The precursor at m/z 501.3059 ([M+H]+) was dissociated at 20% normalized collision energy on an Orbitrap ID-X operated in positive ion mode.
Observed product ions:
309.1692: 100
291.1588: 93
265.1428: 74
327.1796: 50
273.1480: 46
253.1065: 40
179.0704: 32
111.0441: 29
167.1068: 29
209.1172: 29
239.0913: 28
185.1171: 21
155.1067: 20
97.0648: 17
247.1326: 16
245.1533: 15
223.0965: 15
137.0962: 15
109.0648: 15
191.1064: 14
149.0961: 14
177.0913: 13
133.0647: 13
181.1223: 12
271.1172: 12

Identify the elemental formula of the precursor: C26H45O9+. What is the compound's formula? C26H44O9. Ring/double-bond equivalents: 5. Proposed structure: C(C)(C(C)O)C1OC1CC1COC(CC(C)=CC(=O)OCCCCCCCCC(=O)O)C(O)C1O. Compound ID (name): Mupirocin.
